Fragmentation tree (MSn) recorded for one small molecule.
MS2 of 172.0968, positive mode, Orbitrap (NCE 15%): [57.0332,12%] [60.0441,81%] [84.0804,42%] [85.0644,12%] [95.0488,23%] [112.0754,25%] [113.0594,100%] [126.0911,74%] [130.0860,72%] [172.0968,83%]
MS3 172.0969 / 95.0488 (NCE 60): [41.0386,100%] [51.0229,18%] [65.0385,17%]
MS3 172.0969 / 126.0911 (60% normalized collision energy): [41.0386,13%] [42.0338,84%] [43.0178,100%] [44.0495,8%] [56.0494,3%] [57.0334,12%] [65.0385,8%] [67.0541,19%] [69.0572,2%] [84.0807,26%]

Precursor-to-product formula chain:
C8H14NO3+, minus C2H7NO2 gives C6H7O+
C8H14NO3+, minus CH2O2 gives C7H12NO+
Q: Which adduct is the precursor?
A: [M+H]+
Q: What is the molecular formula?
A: C8H13NO3
Q: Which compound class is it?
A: Organic acids and derivatives / Carboxylic acids and derivatives
Q: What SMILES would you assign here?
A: CC(=O)NC(C)(C(=O)O)C1CC1
Q: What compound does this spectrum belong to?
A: 2-cyclopropyl-2-acetamidopropanoic acid
